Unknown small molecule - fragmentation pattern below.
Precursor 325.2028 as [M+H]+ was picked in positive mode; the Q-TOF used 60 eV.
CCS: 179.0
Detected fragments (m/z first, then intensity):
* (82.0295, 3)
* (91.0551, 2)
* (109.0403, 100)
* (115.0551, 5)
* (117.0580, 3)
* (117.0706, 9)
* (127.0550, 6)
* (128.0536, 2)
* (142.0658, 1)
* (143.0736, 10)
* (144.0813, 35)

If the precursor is [M+H]+, then M = 325.2028 - 1.0073 = 324.1955 Da.
25 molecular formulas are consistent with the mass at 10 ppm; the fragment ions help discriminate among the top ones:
C19H24N4O +1.6 ppm, 99%
C16H25FN4O2 -1.9 ppm, 95%
C16H28N4OS -8.8 ppm, 96%
Fragment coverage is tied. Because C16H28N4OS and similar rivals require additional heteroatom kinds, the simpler C19H24N4O is chosen (+1.6 ppm; RDBE 10).
How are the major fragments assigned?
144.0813 C10H10N+, loss of C9H15N3O
143.0736 C10H9N+, loss of C9H16N3O
127.0550 C10H7+, loss of C9H18N4O
115.0551 C9H7+, loss of C10H18N4O
109.0403 C5H5N2O+, loss of C14H20N2
Structural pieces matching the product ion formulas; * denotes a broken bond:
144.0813 *CCc1c[nH]c2ccccc12
143.0736 *CCc1c[nH]c2ccccc12
109.0403 *C(=O)c1cnn(*)c1C
Answer: C19H24N4O, Cc1c(C(=O)NCCc2c[nH]c3ccccc23)cnn1C(C)(C)C
